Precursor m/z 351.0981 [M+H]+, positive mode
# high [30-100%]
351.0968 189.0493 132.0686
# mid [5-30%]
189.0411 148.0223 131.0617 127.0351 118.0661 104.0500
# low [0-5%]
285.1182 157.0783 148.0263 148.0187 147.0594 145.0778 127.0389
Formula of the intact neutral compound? C17H16F2N2O2S. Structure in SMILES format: CCN(c1ccc2[nH]ccc2c1)S(=O)(=O)Cc1c(F)cccc1F. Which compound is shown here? 1-(2,6-difluorophenyl)-N-ethyl-N-(1H-indol-5-yl)methanesulfonamide. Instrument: Bruker timsTOF Pro 2. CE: stepped 20/40/60 eV. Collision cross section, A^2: 167.3.
